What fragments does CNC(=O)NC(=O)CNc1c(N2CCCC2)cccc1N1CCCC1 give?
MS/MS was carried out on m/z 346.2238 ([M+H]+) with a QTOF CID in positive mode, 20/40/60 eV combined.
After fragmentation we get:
(186.1050,14) (188.1189,31) (201.1230,7) (216.1623,16) (231.1733,18) (244.1813,16) (315.1820,100)
